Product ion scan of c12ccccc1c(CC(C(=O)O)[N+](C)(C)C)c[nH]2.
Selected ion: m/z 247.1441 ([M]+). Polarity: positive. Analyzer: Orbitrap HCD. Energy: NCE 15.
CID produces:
[60.0808:0.48 <C3H10N+>;146.0603:0.03;188.0709:1.00 <C11H10NO2+>;247.1444:0.12 <C14H19N2O2+>]
